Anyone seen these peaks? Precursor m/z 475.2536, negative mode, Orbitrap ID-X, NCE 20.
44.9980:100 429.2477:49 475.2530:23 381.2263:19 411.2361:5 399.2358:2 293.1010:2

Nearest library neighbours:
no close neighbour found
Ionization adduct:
[M+HCOO]-
Possible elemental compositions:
C23H39FO4S (+0.2 ppm), C22H38O8 (-3.0 ppm), C20H38ClF3N2O2 (-4.6 ppm), C27H31FN4 (+4.9 ppm); 37 CHNOPSFCl formulas within 5 ppm
Elemental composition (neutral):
C22H38O8
Give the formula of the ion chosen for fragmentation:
C23H39O10-
For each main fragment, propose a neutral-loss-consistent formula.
429.2477 C22H37O8-, 411.2361 C22H35O7-, 381.2263 C21H33O6-, 44.9980 CHO2-
Neutral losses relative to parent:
CH2O2 (formic acid from the adduct) to 429.2477
Assigned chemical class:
Carbohydrates and carbohydrate conjugates
Structural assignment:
COC1OC(OC)C(O)(CCC2(C)C(C)CCC3(C)C2CC(O)C(O)C32CO2)C1O
